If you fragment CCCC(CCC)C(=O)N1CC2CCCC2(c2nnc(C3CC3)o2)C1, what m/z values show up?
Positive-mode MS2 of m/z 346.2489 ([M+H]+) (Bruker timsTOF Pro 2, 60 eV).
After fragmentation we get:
strong (>30%): 81.070 [C6H9+] 110.097 [C7H12N+] 152.119 [C8H14N3+] 177.103 [C10H13N2O+] 191.119 [C11H15N2O+] 220.145 [C12H18N3O+]
medium (5-30%): 77.039 [C6H5+] 79.055 [C6H7+] 94.066 [C6H8N+] 95.050 [C6H7O+] 106.066 [C7H8N+] 108.082 [C7H10N+] 109.066 [C7H9O+] 109.077 [C6H9N2+] 111.056 [C5H7N2O+] 123.093 [C7H11N2+] 135.092 [C8H11N2+] 137.072 [C7H9N2O+] 163.087 [C9H11N2O+] 189.102 [C11H13N2O+]
